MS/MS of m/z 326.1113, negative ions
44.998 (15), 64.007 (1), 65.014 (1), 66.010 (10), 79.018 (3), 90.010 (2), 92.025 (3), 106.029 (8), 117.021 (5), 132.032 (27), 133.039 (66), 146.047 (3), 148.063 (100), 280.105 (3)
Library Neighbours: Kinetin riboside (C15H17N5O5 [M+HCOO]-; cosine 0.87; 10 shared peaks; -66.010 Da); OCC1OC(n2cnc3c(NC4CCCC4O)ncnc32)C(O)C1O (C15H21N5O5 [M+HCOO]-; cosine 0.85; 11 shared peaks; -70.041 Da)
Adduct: [M+HCOO]-
Neutral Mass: 281.1124
Formula: C11H15N5O4
Fragments: 148.063 C6H6N5-, 133.039 C5H3N5-, 132.032 C5H2N5-
Smiles: CNc1ncnc2c1ncn2C1OC(CO)C(O)C1O
Name: N6-Methyladenosine
Instrument: Orbitrap ID-X, MSn scans merged into one pseudo-MS2
Collision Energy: NCE 15/20/40/60 merged
